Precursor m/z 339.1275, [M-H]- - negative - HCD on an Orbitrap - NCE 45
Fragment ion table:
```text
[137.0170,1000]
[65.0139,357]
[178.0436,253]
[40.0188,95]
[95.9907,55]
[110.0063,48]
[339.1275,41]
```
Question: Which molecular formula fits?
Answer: C18H20N4OS
Question: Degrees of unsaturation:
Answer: 11
Question: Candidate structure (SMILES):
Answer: Cc1nc(C)c(-c2cc(C(=O)NCCCc3ccccc3)n[nH]2)s1
